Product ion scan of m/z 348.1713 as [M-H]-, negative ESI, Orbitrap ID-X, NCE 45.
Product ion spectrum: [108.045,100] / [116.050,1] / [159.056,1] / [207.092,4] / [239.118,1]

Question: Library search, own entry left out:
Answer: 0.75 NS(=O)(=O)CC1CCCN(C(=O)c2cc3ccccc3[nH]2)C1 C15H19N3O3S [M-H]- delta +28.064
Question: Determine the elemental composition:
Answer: C21H23N3O2
Question: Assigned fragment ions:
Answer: 207.092 C14H11N2-, 108.045 C6H6NO-
Question: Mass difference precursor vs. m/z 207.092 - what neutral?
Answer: C7H11NO2
Question: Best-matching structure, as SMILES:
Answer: Cc1cc(OCC2CCN(C(=O)c3cc4ccccc4[nH]3)CC2)ccn1
